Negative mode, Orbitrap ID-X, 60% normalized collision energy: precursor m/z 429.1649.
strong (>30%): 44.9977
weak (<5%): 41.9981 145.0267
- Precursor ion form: [M+HCOO]-
- Molecular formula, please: C19H23F3N2O3
- What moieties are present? amide; benzene ring; piperidine; trifluoromethyl
- Inferred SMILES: O=C(NC1CCN(C(=O)c2ccccc2C(F)(F)F)CC1)C1CCOCC1
